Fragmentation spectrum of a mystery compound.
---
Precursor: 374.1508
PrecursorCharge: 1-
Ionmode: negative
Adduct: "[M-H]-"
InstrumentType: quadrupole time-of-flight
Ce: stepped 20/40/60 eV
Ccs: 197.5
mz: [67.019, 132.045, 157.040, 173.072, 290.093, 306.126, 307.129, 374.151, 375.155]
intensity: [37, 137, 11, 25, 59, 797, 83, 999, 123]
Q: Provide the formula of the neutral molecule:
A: C22H21N3O3
Q: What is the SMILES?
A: Cc1ccc(C(=O)Nc2cccc3c2CCN3C)cc1NC(=O)c1ccco1
